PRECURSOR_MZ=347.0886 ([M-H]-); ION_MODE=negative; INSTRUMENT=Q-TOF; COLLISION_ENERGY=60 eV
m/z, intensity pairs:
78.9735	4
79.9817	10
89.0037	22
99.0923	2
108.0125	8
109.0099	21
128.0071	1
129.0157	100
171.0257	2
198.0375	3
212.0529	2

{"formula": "C14H18F2N2O4S", "smiles": "CCS(=O)(=O)N1CCN(C(=O)c2cc(F)cc(F)c2O)C(C)C1", "name": "2-[(2R)-4-(ethanesulfonyl)-2-methylpiperazine-1-carbonyl]-4,6-difluorophenol"}
